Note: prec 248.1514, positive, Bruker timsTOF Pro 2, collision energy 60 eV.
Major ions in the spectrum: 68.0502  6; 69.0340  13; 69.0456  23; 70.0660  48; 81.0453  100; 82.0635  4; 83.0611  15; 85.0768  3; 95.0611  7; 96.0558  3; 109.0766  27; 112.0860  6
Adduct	[M+H]+
Formula	C12H17N5O
Smiles	CC(Cn1cccn1)NCc1noc(C2CC2)n1
Name	[(5-cyclopropyl-1,2,4-oxadiazol-3-yl)methyl][1-(1H-pyrazol-1-yl)propan-2-yl]amine
